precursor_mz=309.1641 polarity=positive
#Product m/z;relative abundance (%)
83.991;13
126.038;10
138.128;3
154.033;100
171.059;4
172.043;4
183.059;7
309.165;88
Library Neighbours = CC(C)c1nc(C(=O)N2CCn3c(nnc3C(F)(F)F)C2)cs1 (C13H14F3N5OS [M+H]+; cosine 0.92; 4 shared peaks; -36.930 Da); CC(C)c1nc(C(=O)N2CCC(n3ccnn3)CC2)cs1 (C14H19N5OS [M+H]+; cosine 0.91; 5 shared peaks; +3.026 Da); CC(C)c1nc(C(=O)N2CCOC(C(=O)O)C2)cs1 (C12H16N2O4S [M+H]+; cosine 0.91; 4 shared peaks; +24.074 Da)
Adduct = [M+H]+
Formula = C16H24N2O2S
Smiles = CC(C)c1nc(C(=O)N2CCC(C3CCCO3)CC2)cs1
Instrument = Bruker timsTOF Pro 2
Collision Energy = 20/40/60 eV combined
